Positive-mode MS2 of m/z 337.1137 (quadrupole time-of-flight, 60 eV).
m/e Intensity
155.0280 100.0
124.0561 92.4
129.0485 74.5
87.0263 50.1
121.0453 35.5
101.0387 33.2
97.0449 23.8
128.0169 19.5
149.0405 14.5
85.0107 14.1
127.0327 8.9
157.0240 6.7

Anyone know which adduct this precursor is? [M+H]+
Suggest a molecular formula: C15H17FN4O2S
Structure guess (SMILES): Cc1nc(NC(=O)CC(NC(N)=O)c2ccccc2F)sc1C
